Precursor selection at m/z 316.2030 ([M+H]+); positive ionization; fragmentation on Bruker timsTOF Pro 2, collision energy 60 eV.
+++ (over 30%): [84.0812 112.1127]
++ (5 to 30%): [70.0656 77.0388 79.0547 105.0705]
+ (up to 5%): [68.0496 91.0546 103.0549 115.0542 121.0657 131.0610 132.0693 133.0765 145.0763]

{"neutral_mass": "315.1947", "precursor_ion": "C18H26N3O2+", "fragments": "112.1127 C7H14N+; 105.0705 C8H9+; 84.0812 C5H10N+; 77.0388 C6H5+; 70.0656 C4H8N+", "diagnostic_ions": "77.0388 = phenyl", "formula": "C18H25N3O2", "rdbe": "8", "groups": "tertiary amine, benzene ring", "smiles": "CCCN(Cc1nc(COc2cc(C)cc(C)c2)no1)C1CC1", "name": "N-({3-[(3,5-dimethylphenoxy)methyl]-1,2,4-oxadiazol-5-yl}methyl)-N-propylcyclopropanamine"}
